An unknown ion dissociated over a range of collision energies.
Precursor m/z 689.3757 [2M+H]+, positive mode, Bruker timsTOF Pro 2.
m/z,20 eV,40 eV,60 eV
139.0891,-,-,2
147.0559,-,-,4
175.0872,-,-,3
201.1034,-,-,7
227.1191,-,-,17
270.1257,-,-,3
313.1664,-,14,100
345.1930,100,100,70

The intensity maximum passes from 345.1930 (C18H25N4O3+) at low energy to 313.1664 (C17H21N4O2+) at high energy.
1. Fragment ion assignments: 345.1930 C18H25N4O3+, 313.1664 C17H21N4O2+, 227.1191 C14H15N2O+
2. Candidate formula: C18H24N4O3
3. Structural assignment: COCCN1C(=O)NC2CN(CCOc3ccccc3C#N)CCC21
4. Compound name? 2-{2-[(3aR,7aS)-1-(2-methoxyethyl)-2-oxo-octahydro-1H-imidazo[4,5-c]pyridin-5-yl]ethoxy}benzonitrile
